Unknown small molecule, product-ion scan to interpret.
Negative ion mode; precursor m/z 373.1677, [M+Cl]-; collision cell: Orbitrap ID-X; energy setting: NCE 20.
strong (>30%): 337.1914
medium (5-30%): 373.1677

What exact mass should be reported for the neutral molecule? 338.1994
Ion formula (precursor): C21H26ClN2O2-
Which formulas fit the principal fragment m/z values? 337.1914 C21H25N2O2-
Peak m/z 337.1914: C21H25N2O2-
Neutral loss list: ClH (hydrogen chloride) to 337.1914
State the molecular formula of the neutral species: C21H26N2O2
What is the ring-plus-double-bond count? 10
Identify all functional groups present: amide, benzene ring
Enter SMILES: Cc1cc(NC(=O)CCCC(=O)Nc2ccc(C)c(C)c2)ccc1C
Identify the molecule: N,N'-bis(3,4-dimethylphenyl)pentanediamide
